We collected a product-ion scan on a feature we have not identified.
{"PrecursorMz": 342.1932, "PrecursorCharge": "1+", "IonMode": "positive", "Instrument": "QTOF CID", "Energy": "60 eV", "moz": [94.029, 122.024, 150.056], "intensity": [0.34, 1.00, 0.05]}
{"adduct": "[M+H]+", "formula": "C18H23N5O2", "groups": "amide; aniline nitrogen; pyridine", "smiles": "CCOc1ccc(C(=O)N2CCCN(c3ccc(C)nn3)CC2)cn1"}
